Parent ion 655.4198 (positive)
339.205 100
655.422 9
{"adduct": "[2M+Na]+", "formula": "C19H28N2O2", "instrument": "Bruker timsTOF Pro 2", "collision_energy": "stepped 20/40/60 eV", "ccs": "261.7"}
